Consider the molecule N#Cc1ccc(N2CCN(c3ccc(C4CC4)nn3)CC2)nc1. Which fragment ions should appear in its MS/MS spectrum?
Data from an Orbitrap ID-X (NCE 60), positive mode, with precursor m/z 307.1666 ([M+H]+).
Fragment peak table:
44.0493:24[C2H6N+] 94.0647:11 108.0678:13[C6H8N2+] 119.0600:36[C7H7N2+] 121.0392:28 121.0756:11[C7H9N2+] 133.0756:10[C8H9N2+] 135.0913:18[C8H11N2+] 144.0553:11[C8H6N3+] 146.0709:100[C8H8N3+] 162.1023:94[C9H12N3+] 172.0866:53[C10H10N3+]
